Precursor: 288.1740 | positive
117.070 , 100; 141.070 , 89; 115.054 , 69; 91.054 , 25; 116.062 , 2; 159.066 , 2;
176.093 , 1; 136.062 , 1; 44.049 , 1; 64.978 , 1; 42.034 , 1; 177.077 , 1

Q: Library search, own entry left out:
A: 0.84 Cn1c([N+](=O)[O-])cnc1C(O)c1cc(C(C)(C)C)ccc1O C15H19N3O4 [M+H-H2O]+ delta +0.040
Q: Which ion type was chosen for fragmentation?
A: [M+H]+
Q: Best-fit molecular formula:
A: C21H21N
Q: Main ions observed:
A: 141.070 C11H9+, 117.070 C9H9+, 115.054 C9H7+, 91.054 C7H7+
Q: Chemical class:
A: Benzenoids > Naphthalenes
Q: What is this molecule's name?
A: Naftifine
Q: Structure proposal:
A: CN(CC=Cc1ccccc1)Cc1cccc2ccccc12
Q: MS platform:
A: Orbitrap ID-X
Q: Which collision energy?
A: 60% (normalized)
